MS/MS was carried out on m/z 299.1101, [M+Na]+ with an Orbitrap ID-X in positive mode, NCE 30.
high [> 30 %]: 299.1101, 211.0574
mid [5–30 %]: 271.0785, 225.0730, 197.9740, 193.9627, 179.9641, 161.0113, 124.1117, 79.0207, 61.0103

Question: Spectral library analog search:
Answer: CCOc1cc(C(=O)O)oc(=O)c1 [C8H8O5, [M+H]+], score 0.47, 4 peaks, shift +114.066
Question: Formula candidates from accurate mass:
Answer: C12H20O7 (-0.1 ppm), C8H17ClN8O (-1.8 ppm), C13H24O2S2 (-3.2 ppm), C9H12N10O (+4.8 ppm), C13H16N4O3 (-4.9 ppm); 12 CHNOPSFCl formulas within 5 ppm
Question: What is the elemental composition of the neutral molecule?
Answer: C12H20O7
Question: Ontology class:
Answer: Tricarboxylic acids and derivatives
Question: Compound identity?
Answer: Triethyl
Question: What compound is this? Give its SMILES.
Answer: CCOC(=O)CC(O)(CC(=O)OCC)C(=O)OCC
